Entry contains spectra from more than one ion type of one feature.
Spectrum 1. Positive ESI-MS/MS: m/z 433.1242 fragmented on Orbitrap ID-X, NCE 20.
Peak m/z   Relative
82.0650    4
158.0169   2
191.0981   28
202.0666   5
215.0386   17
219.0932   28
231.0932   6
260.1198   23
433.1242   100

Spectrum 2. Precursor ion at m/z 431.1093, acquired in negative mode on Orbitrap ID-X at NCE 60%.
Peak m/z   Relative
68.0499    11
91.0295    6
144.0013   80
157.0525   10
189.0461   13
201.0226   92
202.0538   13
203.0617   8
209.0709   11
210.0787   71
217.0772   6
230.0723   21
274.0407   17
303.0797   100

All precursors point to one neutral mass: 432.1169 from 433.1242 as [M+H]+; 432.1166 from 431.1093 as [M-H]-.
What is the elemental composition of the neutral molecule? C21H19ClF2N4O2
Assigned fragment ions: from the [M+H]+ precursor, 215.0386 C9H9ClFN2O+, 202.0666 C12H9FNO+, 191.0981 C11H12FN2+, 82.0650 C5H8N+
Compound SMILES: O=C(CN1CCC2(CC1)N=C(c1cccc(F)c1)C(=O)N2)Nc1ccc(F)c(Cl)c1
